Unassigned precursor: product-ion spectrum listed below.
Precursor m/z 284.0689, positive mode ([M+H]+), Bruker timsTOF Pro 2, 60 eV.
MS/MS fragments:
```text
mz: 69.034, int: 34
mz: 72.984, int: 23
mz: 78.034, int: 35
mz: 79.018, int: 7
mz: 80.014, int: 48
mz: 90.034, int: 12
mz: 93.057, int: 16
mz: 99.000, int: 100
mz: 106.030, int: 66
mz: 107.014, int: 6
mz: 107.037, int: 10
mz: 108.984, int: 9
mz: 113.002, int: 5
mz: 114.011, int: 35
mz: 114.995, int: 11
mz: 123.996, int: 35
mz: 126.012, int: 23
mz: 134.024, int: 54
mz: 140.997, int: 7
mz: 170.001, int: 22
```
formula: C13H14ClNO4
smiles: O=C(CC1CCOC1)Nc1ccc(Cl)c(C(=O)O)c1
